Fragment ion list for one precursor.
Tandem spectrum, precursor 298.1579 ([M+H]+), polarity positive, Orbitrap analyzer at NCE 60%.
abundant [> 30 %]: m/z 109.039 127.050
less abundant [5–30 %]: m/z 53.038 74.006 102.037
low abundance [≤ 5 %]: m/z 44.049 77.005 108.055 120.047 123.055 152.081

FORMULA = C14H23N3O2S
SMILES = CCC(CC)n1nc(C)cc1C(=O)N1CC[S+]([O-])CC1
